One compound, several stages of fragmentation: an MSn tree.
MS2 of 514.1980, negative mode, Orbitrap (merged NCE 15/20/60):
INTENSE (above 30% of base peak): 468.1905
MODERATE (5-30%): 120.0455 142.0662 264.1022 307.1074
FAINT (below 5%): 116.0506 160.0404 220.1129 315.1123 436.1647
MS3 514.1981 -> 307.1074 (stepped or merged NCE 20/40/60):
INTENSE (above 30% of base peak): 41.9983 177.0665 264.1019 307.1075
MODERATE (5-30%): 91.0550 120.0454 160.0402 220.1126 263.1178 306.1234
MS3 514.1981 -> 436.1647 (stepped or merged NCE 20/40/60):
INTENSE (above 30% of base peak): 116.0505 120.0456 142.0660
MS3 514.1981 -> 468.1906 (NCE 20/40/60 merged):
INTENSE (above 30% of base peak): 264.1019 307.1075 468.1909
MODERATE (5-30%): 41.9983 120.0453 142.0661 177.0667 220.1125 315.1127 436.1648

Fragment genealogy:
C29H28N3O6- -(C11H13NO3)-> C18H15N2O3-
C29H28N3O6- -(C2H6O3)-> C27H22N3O3-
C29H28N3O6- -(CH2O2)-> C28H26N3O4-
{"adduct": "[M+HCOO]-", "formula": "C28H27N3O4", "smiles": "COC(=O)C(Cc1ccccc1)NC(=O)C(Cc1c[nH]c2ccccc12)NC(=O)c1ccccc1"}
